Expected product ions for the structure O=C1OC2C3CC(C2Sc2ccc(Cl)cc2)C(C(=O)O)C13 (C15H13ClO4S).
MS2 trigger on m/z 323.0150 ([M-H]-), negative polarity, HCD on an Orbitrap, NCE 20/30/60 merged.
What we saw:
m/z;Relative;Annotation
71.013;83;C3H3O2-
115.003;100;
142.972;78;C6H4ClS-
279.024;9;C14H12ClO2S-
323.014;47;C15H12ClO4S-
